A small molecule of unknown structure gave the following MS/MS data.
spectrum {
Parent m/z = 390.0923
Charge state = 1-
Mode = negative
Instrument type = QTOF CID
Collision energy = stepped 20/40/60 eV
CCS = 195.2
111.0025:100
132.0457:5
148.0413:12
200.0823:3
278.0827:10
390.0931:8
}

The [M-H]- assignment implies a neutral mass of 390.0923 + 1.0073 = 391.0996 Da.
We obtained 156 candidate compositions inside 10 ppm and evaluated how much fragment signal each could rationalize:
C14H17N9OS2 -0.4 ppm, 100%
C13H16ClF6N5 -0.7 ppm, 100%
C21H15ClFN5 -1.1 ppm, 100%
C21H17N3O3S +1.3 ppm, 100%
Equally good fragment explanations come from C21H17N3O3S and C14H17N9OS2. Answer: C21H17N3O3S, with +1.3 ppm error and RDBE 15.
Assign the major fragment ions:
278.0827 C17H12NO3-, loss of C4H4N2S
148.0413 C8H6NO2-, loss of C13H10N2OS
132.0457 C8H6NO-, loss of C13H10N2O2S
111.0025 C4H3N2S-, loss of C17H13NO3
Fragment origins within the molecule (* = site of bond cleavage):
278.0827 *Cc1c(C(=O)Nc2ccc(C)cc2O)oc2ccccc12
148.0413 *C(=O)Nc1ccc(C)cc1O
132.0457 *C(=O)Nc1ccc(C)cc1*
111.0025 *Sc1ncccn1
Result: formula C21H17N3O3S, SMILES Cc1ccc(NC(=O)c2oc3ccccc3c2CSc2ncccn2)c(O)c1
